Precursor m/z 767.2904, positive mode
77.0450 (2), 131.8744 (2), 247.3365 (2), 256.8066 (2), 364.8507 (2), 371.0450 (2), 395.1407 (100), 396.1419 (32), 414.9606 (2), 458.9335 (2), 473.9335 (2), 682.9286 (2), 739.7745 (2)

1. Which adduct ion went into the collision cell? [2M+Na]+
2. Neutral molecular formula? C18H18F2N6O
3. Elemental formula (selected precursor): C36H36F4N12NaO2+
4. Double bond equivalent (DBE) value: 12
5. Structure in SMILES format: CCc1nnc(C2CN(C(=O)c3cc(C)c(F)cc3F)Cc3c[nH]nc32)[nH]1
6. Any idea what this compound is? 3-[5-(2,4-difluoro-5-methylbenzoyl)-2H,4H,5H,6H,7H-pyrazolo[4,3-c]pyridin-7-yl]-5-ethyl-4H-1,2,4-triazole
7. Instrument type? Bruker timsTOF Pro 2
8. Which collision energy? 40 eV
9. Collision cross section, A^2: 265.2
